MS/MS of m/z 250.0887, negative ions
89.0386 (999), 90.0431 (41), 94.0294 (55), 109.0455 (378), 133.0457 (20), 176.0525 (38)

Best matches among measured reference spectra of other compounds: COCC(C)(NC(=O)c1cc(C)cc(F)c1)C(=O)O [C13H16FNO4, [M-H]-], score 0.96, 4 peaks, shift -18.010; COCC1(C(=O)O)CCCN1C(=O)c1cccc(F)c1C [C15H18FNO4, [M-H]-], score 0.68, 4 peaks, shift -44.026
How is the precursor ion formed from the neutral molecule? [M-H]-
How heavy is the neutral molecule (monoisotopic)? 251.0958
Which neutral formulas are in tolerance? C13H14FNO3 (+0.8 ppm), C9H13N7S (+2.6 ppm), C7H15FN5O2P (+4.9 ppm), C11H14ClN5 (+8.8 ppm); 16 CHNOPSFCl formulas within 10 ppm
Give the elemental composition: C13H14FNO3
What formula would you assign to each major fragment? 176.0525 C10H7FNO-, 109.0455 C7H6F-, 94.0294 C5H4NO-, 89.0386 C7H5-
Neutral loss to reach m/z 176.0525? C3H6O2
Count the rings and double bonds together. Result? 7
Exam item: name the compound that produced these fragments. 2-[N-cyclopropyl-1-(3-fluoro-4-methylphenyl)formamido]acetic acid
Give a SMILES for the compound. C1(N(CC(=O)O)C(=O)c2ccc(C)c(F)c2)CC1
Instrument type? Bruker timsTOF Pro 2
Energy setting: 60 eV
Collision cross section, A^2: 159.8
